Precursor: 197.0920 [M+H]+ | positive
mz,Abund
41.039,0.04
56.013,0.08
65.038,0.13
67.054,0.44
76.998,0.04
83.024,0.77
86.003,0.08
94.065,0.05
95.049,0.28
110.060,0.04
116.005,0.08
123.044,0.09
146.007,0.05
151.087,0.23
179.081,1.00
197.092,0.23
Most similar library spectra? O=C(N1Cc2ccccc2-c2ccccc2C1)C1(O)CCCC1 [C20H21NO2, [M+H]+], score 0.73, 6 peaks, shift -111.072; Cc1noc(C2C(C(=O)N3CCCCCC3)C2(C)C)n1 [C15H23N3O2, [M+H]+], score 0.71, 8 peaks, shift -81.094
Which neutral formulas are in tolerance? C9H12N2O3 (-0.4 ppm), C7H14F2N2S (+0.8 ppm)
From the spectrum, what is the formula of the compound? C9H12N2O3
Neutral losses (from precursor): H2O (water) to 179.081; CH2O2 (formic acid (or H2O + CO)) to 151.087
Double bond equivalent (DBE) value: 5
Structure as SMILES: Cc1noc(C2C(C(=O)O)C2(C)C)n1
Instrument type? Orbitrap ID-X, MSn scans merged into one pseudo-MS2
Which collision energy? stepped or merged NCE 15/20/40/60
